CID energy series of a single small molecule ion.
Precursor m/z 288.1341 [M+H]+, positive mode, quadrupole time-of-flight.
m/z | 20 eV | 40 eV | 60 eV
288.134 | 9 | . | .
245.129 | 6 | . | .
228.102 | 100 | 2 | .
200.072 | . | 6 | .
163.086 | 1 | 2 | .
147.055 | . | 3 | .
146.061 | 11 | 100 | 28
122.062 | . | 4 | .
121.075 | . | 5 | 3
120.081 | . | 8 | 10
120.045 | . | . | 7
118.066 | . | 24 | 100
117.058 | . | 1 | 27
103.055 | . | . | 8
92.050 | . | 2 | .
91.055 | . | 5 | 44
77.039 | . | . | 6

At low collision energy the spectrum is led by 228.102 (C14H14NO2+); at high energy, 118.066 (C8H8N+) takes over.
Question: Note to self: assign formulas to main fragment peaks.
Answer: 228.102 C14H14NO2+, 146.061 C9H8NO+, 120.081 C8H10N+, 118.066 C8H8N+, 117.058 C8H7N+, 91.055 C7H7+
Question: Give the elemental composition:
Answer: C15H17N3O3
Question: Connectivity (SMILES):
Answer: O=C1CC(c2ccc(NC(=O)C3CCC3)cc2)NC(=O)N1
